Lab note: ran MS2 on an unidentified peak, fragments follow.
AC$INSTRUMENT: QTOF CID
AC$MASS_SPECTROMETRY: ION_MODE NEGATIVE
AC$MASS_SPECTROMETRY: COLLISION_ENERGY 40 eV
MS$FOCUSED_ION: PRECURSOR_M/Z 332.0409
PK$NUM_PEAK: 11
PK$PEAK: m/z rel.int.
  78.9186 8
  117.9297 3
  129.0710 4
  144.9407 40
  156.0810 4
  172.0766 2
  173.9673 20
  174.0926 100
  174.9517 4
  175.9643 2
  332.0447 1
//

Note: [M-H]- assumed; M = 332.0409 + 1.0073 = 333.0482 Da.
Elemental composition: C15H16BrN3O, +1.5 ppm, RDBE 9.
Peak-by-peak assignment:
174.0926 C11H12NO-, loss of C4H3BrN2
173.9673 C4H5BrN3-, loss of C11H10O
156.0810 C11H10N-, loss of C4H5BrN2O
144.9407 C3H2BrN2-, loss of C12H13NO
129.0710 C10H9-, loss of C5H6BrN3O
78.9186 Br-, loss of C15H15N3O; bromide
The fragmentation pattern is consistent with O=C(NCc1[nH]ncc1Br)C1CCc2ccccc2C1, formula C15H16BrN3O.
Remember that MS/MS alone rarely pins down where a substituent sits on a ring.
